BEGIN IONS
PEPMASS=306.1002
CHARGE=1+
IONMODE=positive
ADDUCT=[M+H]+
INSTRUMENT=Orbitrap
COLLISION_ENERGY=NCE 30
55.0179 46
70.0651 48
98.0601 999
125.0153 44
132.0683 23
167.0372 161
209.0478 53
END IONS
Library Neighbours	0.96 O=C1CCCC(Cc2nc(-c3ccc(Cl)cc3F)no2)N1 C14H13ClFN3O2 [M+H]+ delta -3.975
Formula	C15H16ClN3O2
Rdbe	9
Smiles	O=C1CCCC(Cc2nc(Cc3cccc(Cl)c3)no2)N1
